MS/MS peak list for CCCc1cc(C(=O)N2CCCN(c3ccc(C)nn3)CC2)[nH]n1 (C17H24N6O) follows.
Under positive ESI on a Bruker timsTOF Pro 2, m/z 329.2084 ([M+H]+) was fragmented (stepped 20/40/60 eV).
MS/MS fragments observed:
# m/z	relative abundance
108.0325	3
122.0721	9
136.0877	8
137.0717	49
138.0797	4
150.1035	22
176.1191	2
193.1455	19
329.2094	100
Collision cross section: 177.5
